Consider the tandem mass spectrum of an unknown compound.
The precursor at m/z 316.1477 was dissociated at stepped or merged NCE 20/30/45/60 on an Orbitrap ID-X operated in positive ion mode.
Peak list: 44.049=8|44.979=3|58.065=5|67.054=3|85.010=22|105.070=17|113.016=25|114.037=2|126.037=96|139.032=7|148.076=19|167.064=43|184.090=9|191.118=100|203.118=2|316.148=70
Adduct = [M+H]+
Formula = C17H21N3OS
Groups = tertiary amine, pyridine, piperidine, thiazole
Smiles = Cc1nc(C)c(CN2CC3CC(C2)c2cccc(=O)n2C3)s1
